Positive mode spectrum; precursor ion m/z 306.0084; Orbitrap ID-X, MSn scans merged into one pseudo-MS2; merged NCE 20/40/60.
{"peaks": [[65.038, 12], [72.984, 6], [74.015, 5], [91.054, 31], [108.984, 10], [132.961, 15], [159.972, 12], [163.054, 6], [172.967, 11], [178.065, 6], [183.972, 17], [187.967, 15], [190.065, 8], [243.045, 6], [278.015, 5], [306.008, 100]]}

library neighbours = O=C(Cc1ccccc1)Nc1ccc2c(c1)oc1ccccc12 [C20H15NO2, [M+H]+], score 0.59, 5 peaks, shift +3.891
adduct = [M+H]+
neutral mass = 305.0010
candidate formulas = C15H9Cl2NO2 (+0.3 ppm), C12H10Cl2FNO3 (-3.5 ppm), C9H4ClN9S (+4.0 ppm); 28 CHNOPSFCl formulas within 5 ppm
formula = C15H9Cl2NO2
fragments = 243.045 C14H10ClNO+; 190.065 C14H8N+; 159.972 C6H4Cl2N+; 108.984 C6H2Cl+; 74.015 C6H2+
smiles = O=c1cc(Nc2cc(Cl)cc(Cl)c2)c2ccccc2o1
name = 4-(3,5-dichloroanilino)-2H-chromen-2-one
